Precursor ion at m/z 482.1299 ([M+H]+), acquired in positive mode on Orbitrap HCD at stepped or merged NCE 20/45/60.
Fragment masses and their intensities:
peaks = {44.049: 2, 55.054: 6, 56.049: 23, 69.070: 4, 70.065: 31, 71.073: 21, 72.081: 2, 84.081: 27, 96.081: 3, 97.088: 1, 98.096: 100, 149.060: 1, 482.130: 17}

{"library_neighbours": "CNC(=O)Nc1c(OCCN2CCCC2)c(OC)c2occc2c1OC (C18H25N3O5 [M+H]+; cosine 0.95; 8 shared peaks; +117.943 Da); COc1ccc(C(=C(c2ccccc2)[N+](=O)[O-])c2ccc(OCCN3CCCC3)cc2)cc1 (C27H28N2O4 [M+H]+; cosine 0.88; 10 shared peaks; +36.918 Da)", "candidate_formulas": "C25H24ClN3O3S (-0.1 ppm), C13H26F2N5O8PS (+3.8 ppm), C18H28Cl2F3NO6 (-4.1 ppm), C23H23ClF3N3OS (+4.9 ppm); 182 CHNOPSFCl formulas within 5 ppm", "formula": "C25H24ClN3O3S", "fragments": "98.096 C6H12N+, 84.081 C5H10N+, 70.065 C4H8N+", "smiles": "c1c(-n2cnc3cc(-c4ccc(Cl)cc4)sc3c2=O)ccc(OCCN2CCCC2)c1OC"}
